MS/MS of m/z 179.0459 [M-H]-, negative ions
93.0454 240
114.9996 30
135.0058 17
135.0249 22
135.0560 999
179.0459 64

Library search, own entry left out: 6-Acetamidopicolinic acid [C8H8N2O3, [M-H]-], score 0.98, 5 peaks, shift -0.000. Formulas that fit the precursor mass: C6H10F2N2S (-0.6 ppm), C8H8N2O3 (-1.8 ppm). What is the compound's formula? C8H8N2O3. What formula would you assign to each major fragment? 135.0560 C7H7N2O-; 93.0454 C5H5N2-. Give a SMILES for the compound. CC(=O)Nc1ccc(C(=O)O)nc1. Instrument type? Orbitrap ID-X. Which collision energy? 20% (normalized).
